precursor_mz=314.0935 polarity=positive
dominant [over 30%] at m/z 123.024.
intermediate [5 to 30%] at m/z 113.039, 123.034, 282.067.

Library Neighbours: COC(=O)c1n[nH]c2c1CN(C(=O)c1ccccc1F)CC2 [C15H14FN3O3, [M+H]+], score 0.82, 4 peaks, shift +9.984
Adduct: [M+H]+
Formula: C16H12FN3O3
Fragments: 282.067 C15H9FN3O2+; 123.024 C7H4FO+
Rdbe: 12
Smiles: COC(=O)Nc1nc2ccc(C(=O)c3ccc(F)cc3)cc2[nH]1
Name: Flubendazole
Instrument: Orbitrap ID-X
Collision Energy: 60% (normalized)
